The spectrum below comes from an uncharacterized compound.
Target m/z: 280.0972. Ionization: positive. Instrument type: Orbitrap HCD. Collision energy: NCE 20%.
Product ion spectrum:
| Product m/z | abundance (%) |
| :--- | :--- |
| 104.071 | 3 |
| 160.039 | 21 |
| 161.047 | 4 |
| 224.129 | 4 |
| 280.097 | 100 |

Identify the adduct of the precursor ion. [M+H]+
Molecular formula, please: C17H13NO3
Predicted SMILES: O=C(COc1cccc2c(=O)[nH]ccc12)c1ccccc1
